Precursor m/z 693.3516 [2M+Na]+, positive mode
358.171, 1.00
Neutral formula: C18H23F2N3O. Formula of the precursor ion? C36H46F4N6NaO2+. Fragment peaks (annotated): 358.171 C18H23F2N3NaO+. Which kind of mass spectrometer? Bruker timsTOF Pro 2. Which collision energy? 20/40/60 eV combined. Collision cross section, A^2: 263.9.
